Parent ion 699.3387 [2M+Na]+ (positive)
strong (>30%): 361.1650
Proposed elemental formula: C19H22N4O2. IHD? 11. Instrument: Bruker timsTOF Pro 2. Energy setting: 20/40/60 eV combined. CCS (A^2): 275.7.
